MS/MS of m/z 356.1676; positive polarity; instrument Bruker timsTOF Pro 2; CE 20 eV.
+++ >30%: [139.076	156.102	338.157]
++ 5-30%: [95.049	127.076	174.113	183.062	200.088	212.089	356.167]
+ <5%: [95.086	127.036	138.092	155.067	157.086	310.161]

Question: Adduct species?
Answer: [M+H]+
Question: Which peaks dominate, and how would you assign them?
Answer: 338.157 C18H22F2NO3+, 183.062 C10H9F2O+, 156.102 C8H14NO2+, 139.076 C8H11O2+, 95.049 C6H7O+
Question: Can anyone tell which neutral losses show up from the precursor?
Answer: H2O (water) to 338.157
Question: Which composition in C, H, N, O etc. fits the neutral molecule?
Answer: C18H23F2NO4
Question: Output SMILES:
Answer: O=C(CCCc1c(F)cccc1F)NCC(C(=O)O)C1CCOCC1
